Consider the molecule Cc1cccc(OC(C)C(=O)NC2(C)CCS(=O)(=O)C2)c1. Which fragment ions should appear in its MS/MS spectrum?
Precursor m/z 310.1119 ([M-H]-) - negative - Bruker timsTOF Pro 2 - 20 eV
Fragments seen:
63.963	5
78.987	24
106.067	14
107.051	16
174.129	2
178.088	48
202.053	2
234.113	3
310.112	100
CCS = 171.7
